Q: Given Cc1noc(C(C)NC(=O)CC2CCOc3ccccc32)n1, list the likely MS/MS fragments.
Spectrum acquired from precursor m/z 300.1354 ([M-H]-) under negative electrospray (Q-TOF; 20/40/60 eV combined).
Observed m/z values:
strong (>30%): 85.0410 [C3H5N2O-] 147.0814 [C10H11O-] 173.0612 [C11H9O2-] 190.0876 [C11H12NO2-] 259.1090 [C14H15N2O3-] 300.1358 [C16H18N3O3-]
medium (5-30%): 112.0267 132.0575 [C7H6N3-] 145.0664 [C10H9O-] 216.1010 [C13H14NO2-] 241.0972 [C14H13N2O2-]
